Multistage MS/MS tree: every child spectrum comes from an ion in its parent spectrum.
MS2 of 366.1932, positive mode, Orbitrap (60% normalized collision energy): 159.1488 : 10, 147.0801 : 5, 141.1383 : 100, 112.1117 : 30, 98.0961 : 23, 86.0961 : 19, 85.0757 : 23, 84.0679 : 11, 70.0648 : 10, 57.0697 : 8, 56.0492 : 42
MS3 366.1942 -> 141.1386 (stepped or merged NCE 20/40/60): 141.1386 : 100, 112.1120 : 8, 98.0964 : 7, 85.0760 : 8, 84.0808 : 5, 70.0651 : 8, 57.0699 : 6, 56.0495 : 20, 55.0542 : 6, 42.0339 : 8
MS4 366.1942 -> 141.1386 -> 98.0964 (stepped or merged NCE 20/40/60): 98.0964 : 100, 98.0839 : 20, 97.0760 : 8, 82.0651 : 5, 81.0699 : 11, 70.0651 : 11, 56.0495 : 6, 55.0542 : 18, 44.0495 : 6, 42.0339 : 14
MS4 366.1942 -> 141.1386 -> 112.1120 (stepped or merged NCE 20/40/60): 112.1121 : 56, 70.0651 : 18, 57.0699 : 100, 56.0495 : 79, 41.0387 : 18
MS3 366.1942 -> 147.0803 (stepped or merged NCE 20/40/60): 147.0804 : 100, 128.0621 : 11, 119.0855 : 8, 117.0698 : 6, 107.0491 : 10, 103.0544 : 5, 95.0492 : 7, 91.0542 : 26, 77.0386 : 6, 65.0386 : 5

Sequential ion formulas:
C19H29ClN3O2+ -(C11H12ClNO2)-> C8H17N2+ -(C2H5N)-> C6H12N+
C19H29ClN3O2+ -(C11H12ClNO2)-> C8H17N2+ -(CH3N)-> C7H14N+
1. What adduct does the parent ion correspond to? [M+H]+
2. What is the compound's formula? C19H28ClN3O2
3. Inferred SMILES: N1(CC(C)(C)O)CCN(C(=O)NC2CC(c3ccc(Cl)cc3)C2)CC1
